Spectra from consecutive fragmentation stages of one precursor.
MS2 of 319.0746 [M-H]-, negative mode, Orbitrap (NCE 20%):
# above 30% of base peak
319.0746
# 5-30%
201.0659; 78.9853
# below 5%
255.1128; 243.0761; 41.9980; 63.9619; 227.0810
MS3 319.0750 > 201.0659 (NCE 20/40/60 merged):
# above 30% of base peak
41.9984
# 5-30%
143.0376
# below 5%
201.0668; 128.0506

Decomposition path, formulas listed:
C15H15N2O4S- -(C4H6O2S)-> C11H9N2O2-
Based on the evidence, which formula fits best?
C15H16N2O4S
Translate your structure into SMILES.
COc1ccc2nccc(C(=O)NC3CCS(=O)(=O)C3)c2c1
